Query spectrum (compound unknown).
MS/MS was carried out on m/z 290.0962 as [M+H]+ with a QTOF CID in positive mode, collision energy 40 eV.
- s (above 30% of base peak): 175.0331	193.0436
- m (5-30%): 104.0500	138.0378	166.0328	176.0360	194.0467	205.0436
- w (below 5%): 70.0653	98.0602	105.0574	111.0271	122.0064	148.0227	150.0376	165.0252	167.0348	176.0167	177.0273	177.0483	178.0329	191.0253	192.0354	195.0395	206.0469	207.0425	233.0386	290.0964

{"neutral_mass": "289.0885", "precursor_ion": "C14H16N3O2S+", "formula": "C14H15N3O2S", "rdbe": "9", "name": "N-(prop-2-en-1-yl)-2-{7-thia-9,11-diazatricyclo[6.4.0.0,2,6]dodeca-1(12),2(6),8,10-tetraen-12-yloxy}acetamide", "smiles": "O(CC(=O)NCC=C)c1ncnc2sc3c(c12)CCC3"}
